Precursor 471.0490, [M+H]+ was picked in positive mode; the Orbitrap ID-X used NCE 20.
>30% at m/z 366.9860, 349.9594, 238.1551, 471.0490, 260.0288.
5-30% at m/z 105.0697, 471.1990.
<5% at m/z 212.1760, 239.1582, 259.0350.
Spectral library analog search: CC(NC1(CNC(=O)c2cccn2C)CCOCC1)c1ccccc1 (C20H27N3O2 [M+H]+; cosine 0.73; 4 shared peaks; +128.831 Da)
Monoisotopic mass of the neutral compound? 470.0412
Molecular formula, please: C21H19BrN4O2S
Identify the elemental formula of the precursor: C21H20BrN4O2S+
Functional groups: amide, thioether, benzene ring, furan, aryl bromide
Translate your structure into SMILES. CC(NC(=O)CSc1nnc(-c2cc3cc(Br)ccc3o2)n1C)c1ccccc1
